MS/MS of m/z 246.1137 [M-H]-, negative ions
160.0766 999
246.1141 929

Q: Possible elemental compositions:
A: C14H17NO3 (+0.5 ppm), C9H18ClN5O (+4.0 ppm), C7H14FN7O2 (+6.8 ppm); 9 CHNOPSFCl formulas within 10 ppm
Q: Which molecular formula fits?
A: C14H17NO3
Q: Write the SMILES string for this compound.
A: CC(CNC(=O)c1cccc2c1CCC2)C(=O)O
Q: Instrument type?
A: Bruker timsTOF Pro 2
Q: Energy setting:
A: 20 eV
Q: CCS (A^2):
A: 164.1
